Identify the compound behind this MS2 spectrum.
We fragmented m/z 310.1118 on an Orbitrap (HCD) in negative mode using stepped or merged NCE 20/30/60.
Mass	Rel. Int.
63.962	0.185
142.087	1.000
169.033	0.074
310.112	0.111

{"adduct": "[M-H]-", "formula": "C15H21NO4S", "smiles": "CCC1(C(=O)O)CCCN1S(=O)(=O)Cc1cccc(C)c1"}
